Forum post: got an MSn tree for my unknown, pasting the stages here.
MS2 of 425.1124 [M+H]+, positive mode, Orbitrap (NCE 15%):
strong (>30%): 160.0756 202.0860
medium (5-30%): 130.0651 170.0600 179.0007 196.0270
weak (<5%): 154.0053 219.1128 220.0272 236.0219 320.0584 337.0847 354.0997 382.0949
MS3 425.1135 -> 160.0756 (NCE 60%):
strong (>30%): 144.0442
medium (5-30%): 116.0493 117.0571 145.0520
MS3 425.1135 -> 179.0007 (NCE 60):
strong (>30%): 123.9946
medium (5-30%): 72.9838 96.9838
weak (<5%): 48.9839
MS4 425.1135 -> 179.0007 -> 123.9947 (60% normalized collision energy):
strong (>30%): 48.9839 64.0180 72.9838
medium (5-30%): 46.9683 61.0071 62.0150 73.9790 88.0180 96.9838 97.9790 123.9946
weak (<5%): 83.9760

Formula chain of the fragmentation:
C20H18ClN6O3+ -(C10H8ClN5O2)-> C10H10NO+
{"formula": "C20H17ClN6O3", "smiles": "COC(=O)C(Cc1c[nH]c2ccccc12)NC(=O)c1ccc(Cl)cc1-n1cnnn1"}
